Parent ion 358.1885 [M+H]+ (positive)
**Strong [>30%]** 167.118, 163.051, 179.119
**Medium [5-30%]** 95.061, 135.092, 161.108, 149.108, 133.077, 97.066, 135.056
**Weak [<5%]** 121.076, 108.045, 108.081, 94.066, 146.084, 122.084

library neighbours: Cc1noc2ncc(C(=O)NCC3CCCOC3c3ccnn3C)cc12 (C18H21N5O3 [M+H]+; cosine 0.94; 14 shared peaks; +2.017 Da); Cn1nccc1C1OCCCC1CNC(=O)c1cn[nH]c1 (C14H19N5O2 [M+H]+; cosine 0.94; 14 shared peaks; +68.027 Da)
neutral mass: 357.1801
formula: C18H23N5O3
name: N2-methyl-N5-{[(2R,3S)-2-(1-methyl-1H-pyrazol-5-yl)oxan-3-yl]methyl}pyridine-2,5-dicarboxamide
smiles: CNC(=O)c1ccc(C(=O)NCC2CCCOC2c2ccnn2C)cn1
instrument: Bruker timsTOF Pro 2
collision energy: 40 eV
ccs: 181.4
